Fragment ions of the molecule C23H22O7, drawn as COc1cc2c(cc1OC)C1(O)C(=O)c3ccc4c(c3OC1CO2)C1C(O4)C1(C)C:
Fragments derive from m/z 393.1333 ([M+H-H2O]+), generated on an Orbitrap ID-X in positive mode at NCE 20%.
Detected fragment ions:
strong (>30%): 393.134 [C23H21O6+] 365.139 [C22H21O5+]
weak (<5%): 191.070 [C11H11O3+] 107.049 361.108 [C22H17O5+]
